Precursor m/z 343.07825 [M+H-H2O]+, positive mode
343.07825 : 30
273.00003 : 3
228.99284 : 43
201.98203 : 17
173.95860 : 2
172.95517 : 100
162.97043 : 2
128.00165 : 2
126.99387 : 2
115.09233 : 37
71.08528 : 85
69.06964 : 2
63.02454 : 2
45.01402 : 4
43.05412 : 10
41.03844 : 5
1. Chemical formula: C14H19BCl2N2O4
2. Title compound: Ixazomib
3. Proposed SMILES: CC(C)CC(NC(=O)CNC(=O)c1cc(Cl)ccc1Cl)B(O)O
4. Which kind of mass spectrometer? Orbitrap ID-X
5. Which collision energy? merged NCE 20/30/60
